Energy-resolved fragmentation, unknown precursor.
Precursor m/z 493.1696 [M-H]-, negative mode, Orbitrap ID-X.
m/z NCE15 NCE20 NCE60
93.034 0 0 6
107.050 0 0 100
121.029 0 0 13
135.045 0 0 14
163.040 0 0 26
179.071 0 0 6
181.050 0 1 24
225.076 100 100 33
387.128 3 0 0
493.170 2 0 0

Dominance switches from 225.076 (C11H13O5-) to 107.050 (C7H7O-) across the collision energy range.
- Write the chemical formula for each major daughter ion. 225.076 C11H13O5-, 181.050 C9H9O4-, 163.040 C9H7O3-, 135.045 C8H7O2-, 121.029 C7H5O2-, 107.050 C7H7O-
- Write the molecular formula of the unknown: C24H30O11
- What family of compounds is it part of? Organooxygen compounds / Carbohydrates and carbohydrate conjugates
- Which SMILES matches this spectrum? C(c1ccc(O)cc1)C(O)(C(=O)OCc1ccc(OC2OC(CO)C(O)C(O)C2O)cc1)C(C)O
